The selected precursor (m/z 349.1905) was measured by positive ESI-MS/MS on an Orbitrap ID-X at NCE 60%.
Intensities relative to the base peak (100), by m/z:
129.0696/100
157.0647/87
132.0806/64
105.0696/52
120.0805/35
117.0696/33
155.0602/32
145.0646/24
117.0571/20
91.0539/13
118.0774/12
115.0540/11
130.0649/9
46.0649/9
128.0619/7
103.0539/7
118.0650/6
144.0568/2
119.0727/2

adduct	[M+H]+
formula	C22H24N2O2
smiles	CN(C)C(CNC(=O)COc1ccc2ccccc2c1)c1ccccc1
